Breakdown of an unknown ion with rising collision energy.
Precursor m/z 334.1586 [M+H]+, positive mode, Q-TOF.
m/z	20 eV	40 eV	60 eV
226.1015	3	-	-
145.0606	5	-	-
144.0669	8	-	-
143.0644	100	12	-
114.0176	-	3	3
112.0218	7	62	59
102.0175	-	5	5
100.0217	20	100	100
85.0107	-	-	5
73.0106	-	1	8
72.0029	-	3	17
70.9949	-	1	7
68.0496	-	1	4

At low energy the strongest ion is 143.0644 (C6H11N2S+), but at high energy 100.0217 (C4H6NS+) outgrows it.
Determine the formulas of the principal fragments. 143.0644 C6H11N2S+, 112.0218 C5H6NS+, 100.0217 C4H6NS+. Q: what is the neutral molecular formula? C17H23N3O2S. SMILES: Cc1csc(CN(C)C(=O)NCC(C)Oc2ccccc2C)n1. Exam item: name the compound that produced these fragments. 3-methyl-3-[(4-methyl-1,3-thiazol-2-yl)methyl]-1-[2-(2-methylphenoxy)propyl]urea.
